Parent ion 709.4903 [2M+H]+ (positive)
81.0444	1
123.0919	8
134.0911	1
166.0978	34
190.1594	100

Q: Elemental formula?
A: C21H30N4O
Q: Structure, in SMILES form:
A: Cc1cc(CC(C)NC(=O)N2CCc3ccc(C(C)(C)C)cc3C2)n[nH]1
Q: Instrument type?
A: Bruker timsTOF Pro 2
Q: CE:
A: 60 eV
Q: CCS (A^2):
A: 276.3
